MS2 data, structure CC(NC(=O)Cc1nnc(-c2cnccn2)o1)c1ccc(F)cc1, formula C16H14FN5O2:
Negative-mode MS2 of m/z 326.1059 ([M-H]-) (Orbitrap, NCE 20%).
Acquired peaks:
41.9984	0.021 (CNO-)
119.0365	0.083 (C5H3N4-)
134.0362	0.126 (C6H4N3O-)
161.0472	0.234 (C7H5N4O-)
162.0727	0.083 (C10H9FN-)
205.0786	0.130
206.0626	0.064
246.0689	0.026 (C12H9FN3O2-)
326.1064	1.000 (C16H13FN5O2-)
